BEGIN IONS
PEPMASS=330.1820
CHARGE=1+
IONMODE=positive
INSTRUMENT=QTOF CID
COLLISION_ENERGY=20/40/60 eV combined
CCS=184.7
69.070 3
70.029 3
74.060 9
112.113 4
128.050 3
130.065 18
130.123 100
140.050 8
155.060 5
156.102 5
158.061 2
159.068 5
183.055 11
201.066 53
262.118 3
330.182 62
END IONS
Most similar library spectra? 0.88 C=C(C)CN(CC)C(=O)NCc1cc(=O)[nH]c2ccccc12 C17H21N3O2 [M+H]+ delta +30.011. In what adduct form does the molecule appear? [M+H]+. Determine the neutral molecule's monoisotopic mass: 329.1739. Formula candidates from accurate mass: C15H24FN3O4 (-1.1 ppm), C18H23N3O3 (+2.4 ppm), C14H29ClFNO4 (-6.7 ppm), C11H28FN5OS2 (+8.5 ppm); 36 CHNOPSFCl formulas within 10 ppm. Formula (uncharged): C18H23N3O3. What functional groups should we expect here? urea, benzene ring, pyridine, morpholine. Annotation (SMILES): [nH]1c(=O)cc(CNC(=O)N2CCOC(CCC)C2)c2ccccc12.
